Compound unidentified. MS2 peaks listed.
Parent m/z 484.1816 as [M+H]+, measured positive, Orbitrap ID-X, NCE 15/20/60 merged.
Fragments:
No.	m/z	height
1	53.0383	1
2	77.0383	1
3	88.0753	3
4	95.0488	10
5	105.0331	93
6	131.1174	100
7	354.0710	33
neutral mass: 483.1747
fragments: 354.0710 C20H17ClNOS+; 131.1174 C6H15N2O+; 105.0331 C7H5O+; 95.0488 C6H7O+; 88.0753 C4H10NO+
diagnostic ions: 105.0331 = benzoyl
formula: C26H30ClN3O2S
smiles: CCc1cc(C(c2ccc(Cl)cc2)N2CCN(CCO)CC2)c(NC(=O)c2ccccc2)s1
